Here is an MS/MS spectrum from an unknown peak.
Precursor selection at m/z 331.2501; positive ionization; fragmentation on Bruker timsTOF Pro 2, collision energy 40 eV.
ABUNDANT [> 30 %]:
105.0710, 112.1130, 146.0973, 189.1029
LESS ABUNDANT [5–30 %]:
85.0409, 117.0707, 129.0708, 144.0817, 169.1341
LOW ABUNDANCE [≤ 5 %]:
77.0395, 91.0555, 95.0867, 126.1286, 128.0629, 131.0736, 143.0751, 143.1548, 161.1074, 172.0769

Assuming [M+H]+, subtracting the adduct gives 331.2501 - 1.0073 = 330.2428 Da for the neutral.
My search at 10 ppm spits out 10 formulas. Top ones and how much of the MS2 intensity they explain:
C16H31FN4O2 -0.9 ppm, 33%
C17H35N2O2P -2.4 ppm, 33%
C19H30N4O +2.6 ppm, 100%
C9H28F2N10O +3.8 ppm, 34%
C12H27FN10 +7.3 ppm, 71%
The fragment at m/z 85.0409 argues against C12H27FN10, since only C19H30N4O gives a fit, namely C3H5N2O+.
Of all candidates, C19H30N4O explains the product ions best (+2.6 ppm, RDBE 7).
Breaking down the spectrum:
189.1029 C11H13N2O+, loss of C8H18N2
146.0973 C10H12N+, loss of C9H19N3O
144.0817 C10H10N+, loss of C9H21N3O
112.1130 C7H14N+, loss of C12H17N3O
105.0710 C8H9+, loss of C11H22N4O
What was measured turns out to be N1Cc2ccccc2CC1CNC(=O)N1CCC(CCNC)CC1, i.e. C19H30N4O.
